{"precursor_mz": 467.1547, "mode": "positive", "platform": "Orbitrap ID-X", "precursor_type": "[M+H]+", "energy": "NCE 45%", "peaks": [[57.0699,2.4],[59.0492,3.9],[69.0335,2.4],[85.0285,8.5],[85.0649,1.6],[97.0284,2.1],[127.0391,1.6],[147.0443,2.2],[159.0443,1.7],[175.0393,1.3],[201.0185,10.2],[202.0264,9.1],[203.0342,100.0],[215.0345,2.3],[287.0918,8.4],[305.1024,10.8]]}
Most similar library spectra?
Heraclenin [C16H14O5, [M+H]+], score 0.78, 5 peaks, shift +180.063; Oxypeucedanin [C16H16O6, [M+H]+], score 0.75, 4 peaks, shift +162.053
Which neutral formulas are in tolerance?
C22H26O11 (-0.2 ppm), C14H21F3N10O3S (+0.7 ppm), C16H31Cl2F2N4O3P (-1.0 ppm), C27H28ClO3P (+2.1 ppm), C16H28ClN6O6P (-4.8 ppm); 157 CHNOPSFCl formulas within 5 ppm
Provide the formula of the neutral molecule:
C22H26O11
Interpreted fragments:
305.1024 C16H17O6+; 287.0918 C16H15O5+; 203.0342 C11H7O4+; 202.0264 C11H6O4+; 201.0185 C11H5O4+; 85.0285 C4H5O2+; 59.0492 C3H7O+
Which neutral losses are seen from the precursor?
C6H10O5 (an anhydrohexose) to 305.1024; C6H12O6 (a hexose) to 287.0918
Fingerprint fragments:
57.0699 = butyl cation
Class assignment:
Phenylpropanoids and polyketides > Coumarins and derivatives > Furanocoumarins
Give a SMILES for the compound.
CC(C)(OC1OC(CO)C(O)C(O)C1O)C(O)COc1c2ccoc2cc2oc(=O)ccc12
It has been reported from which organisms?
Prangos pabularia
